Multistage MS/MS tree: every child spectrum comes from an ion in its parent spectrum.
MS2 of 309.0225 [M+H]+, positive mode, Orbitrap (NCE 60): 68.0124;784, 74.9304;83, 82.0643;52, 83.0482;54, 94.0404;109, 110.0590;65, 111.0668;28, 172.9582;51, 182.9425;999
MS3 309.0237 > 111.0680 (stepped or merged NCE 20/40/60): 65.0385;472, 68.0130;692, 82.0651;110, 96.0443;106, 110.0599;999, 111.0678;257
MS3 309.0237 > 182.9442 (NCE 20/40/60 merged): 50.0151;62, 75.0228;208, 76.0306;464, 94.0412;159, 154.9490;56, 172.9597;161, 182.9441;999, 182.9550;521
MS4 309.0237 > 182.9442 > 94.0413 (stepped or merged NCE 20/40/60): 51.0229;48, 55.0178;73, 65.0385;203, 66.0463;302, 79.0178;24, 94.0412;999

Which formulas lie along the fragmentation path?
C13H14BrN2O2+ -(C7H5BrNO)-> C6H9NO+
C13H14BrN2O2+ -(C6H10N2O)-> C7H4BrO+
{"formula": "C13H13BrN2O2", "smiles": "O=C1C=C(NNC(=O)c2ccccc2Br)CCC1", "name": "2-bromo-N'-(3-oxo-1-cyclohexen-1-yl)benzohydrazide"}
